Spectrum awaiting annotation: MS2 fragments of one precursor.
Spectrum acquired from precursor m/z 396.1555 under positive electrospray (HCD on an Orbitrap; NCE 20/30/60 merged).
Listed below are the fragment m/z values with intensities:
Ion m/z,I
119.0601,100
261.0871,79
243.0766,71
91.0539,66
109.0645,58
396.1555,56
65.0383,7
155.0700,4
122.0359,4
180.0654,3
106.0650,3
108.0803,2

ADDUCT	[M+H]+
NEUTRAL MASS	395.1481
PRECURSOR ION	C21H22N3O5+
FRAGMENTS	243.0766 C13H11N2O3+; 109.0645 C7H9O+; 91.0539 C7H7+
FORMULA	C21H21N3O5
RDBE	13
GROUPS	amide; methoxy; benzene ring
SMILES	COc1cc(NC(=O)c2nn(-c3ccc(C)cc3)c(=O)cc2OC)cc(OC)c1
